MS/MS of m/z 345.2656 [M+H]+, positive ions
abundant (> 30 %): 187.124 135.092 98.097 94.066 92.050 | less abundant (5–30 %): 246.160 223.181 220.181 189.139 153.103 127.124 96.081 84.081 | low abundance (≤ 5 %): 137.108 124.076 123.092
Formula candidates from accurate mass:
C17H33FN4O2 (-1.3 ppm), C20H32N4O (+2.1 ppm), C20H40S2 (+3.4 ppm); 11 CHNOPSFCl formulas within 10 ppm
Proposed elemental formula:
C20H32N4O
Formula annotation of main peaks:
220.181 C13H22N3+; 187.124 C12H15N2+; 153.103 C8H13N2O+; 135.092 C8H11N2+; 127.124 C7H15N2+; 98.097 C6H12N+; 94.066 C6H8N+; 92.050 C6H6N+
Output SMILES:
c1ccncc1CN(C)CC1CCCN(C(=O)NCC2CCCC2)C1
Which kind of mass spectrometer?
Bruker timsTOF Pro 2
Energy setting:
40 eV
Collision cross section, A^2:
187.0
